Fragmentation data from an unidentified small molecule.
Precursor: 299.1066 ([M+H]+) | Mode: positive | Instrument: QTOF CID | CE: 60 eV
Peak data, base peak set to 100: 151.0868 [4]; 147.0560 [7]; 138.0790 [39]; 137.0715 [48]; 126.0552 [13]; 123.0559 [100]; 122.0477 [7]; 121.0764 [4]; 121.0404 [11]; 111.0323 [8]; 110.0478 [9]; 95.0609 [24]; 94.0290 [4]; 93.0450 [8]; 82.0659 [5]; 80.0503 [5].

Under [M+H]+, neutral M equals 299.1066 - 1.0073 = 298.0993 Da.
We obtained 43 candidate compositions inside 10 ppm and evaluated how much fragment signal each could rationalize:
C12H16FN4O2P -0.6 ppm, 100%
C11H12F2N6O2 +1.2 ppm, 100%
C13H18N2O4S +2.0 ppm, 100%
C14H11FN6O +5.0 ppm, 100%
Coverage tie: C13H18N2O4S and C11H12F2N6O2. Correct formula C13H18N2O4S, mass error +2.0 ppm, RDBE 6.
Assign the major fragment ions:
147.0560 C8H7N2O+, loss of C5H12O3S
138.0790 C7H10N2O+, loss of C6H9O3S
137.0715 C7H9N2O+, loss of C6H10O3S
123.0559 C6H7N2O+, loss of C7H12O3S
121.0404 C6H5N2O+, loss of C7H14O3S
95.0609 C5H7N2+, loss of C8H12O4S
93.0450 C5H5N2+, loss of C8H14O4S
Substructure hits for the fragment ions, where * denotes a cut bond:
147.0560 *C(=O)N(CC)c1ccc(*)nc1
123.0559 *N(*)c1ccc(OC)nc1
121.0404 *N(*)c1ccc(OC)nc1
Answer: C13H18N2O4S, CCN(C(=O)C1CCS(=O)(=O)C1)c1ccc(OC)nc1
